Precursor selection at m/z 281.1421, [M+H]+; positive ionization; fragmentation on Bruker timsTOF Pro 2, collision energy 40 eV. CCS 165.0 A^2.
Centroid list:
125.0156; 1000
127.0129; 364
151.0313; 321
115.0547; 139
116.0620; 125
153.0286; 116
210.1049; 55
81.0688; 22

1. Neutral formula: C15H21ClN2O
2. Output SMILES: CC(N)C(=O)N1CCCCCC1c1ccc(Cl)cc1
